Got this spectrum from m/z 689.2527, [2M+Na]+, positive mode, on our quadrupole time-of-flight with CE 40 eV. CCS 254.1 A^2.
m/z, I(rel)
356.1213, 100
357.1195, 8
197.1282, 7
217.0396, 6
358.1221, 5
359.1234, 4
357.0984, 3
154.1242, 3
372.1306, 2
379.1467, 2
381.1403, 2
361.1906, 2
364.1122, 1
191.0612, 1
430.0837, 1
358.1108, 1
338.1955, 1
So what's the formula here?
C17H20FN3OS
Proposed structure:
s1cc(C)nc1C(NC(=O)NC(C)c1ccc(F)cc1)C1CC1
